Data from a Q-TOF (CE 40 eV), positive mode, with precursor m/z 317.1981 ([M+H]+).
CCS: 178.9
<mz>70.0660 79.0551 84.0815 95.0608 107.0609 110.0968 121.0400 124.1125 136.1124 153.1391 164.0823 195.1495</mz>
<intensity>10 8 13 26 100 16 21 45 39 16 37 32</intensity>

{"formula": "C17H24N4O2", "smiles": "CC(=O)N1CCCC1C1CCCN1CC(=O)Nc1cccnc1"}
